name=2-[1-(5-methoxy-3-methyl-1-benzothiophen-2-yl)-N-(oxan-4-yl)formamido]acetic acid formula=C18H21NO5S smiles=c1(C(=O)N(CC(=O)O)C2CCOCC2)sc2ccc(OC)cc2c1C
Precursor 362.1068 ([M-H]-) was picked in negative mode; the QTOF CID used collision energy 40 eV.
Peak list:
161.0060	5	C9H5OS-
162.0147	48	C9H6OS-
174.0131	2
175.0222	26	C10H7OS-
176.0301	100	C10H8OS-
177.0378	78	C10H9OS-
191.0548	7
218.0284	15	C11H8NO2S-
233.0518	7
270.1146	3
288.0710	10	C15H14NO3S-
303.0948	78	C16H17NO3S-
